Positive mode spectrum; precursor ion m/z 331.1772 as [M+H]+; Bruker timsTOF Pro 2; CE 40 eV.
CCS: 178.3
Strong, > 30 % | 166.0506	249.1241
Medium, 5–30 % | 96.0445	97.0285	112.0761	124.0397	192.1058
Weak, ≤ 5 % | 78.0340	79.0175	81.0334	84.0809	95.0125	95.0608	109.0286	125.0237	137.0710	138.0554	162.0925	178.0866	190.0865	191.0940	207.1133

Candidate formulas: C17H22N4O3 (+2.2 ppm), C11H24F2N4O5 (-4.7 ppm), C17H22F4N2 (-6.0 ppm), C14H26N4O3S (-8.0 ppm), C12H20F2N8O (-8.8 ppm); 39 CHNOPSFCl formulas within 10 ppm. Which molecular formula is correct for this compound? C17H22N4O3. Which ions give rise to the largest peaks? 249.1241 C13H17N2O3+, 190.0865 C11H12NO2+, 166.0506 C8H8NO3+, 124.0397 C6H6NO2+, 112.0761 C6H10NO+, 97.0285 C5H5O2+, 96.0445 C5H6NO+, 81.0334 C5H5O+. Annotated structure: CC(=O)NCc1ccc(C(=O)N2CCCC2Cn2cc(C)cn2)o1.
